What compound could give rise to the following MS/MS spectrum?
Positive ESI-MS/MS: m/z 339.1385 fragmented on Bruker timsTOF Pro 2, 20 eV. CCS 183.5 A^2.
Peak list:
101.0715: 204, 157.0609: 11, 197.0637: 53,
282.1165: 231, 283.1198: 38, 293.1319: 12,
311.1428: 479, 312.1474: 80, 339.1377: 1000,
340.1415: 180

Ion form [M+H]+; neutral M computed as 339.1385 - 1.0073 = 338.1312.
Elemental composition C16H22N2O4S (+3.5 ppm, RDBE 7), picked from 65 formulas within 10 ppm.
Explained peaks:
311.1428 C15H23N2O3S+, loss of carbon monoxide (CO)
282.1165 C14H20NO3S+, loss of C2H3NO
197.0637 C10H13O2S+, loss of C6H10N2O2
101.0715 C4H9N2O+, loss of C12H14O3S
Interpreted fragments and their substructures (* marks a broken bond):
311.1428 *CN(CCN*)C(=O)CS(=O)(=O)c1ccc(C(C)(C)C)cc1
197.0637 *S(=O)(=O)c1ccc(C(C)(C)C)cc1
101.0715 *N1CCNC(=O)C1
All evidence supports C16H22N2O4S with the connectivity CC(C)(C)c1ccc(S(=O)(=O)CC(=O)N2CCNC(=O)C2)cc1.
A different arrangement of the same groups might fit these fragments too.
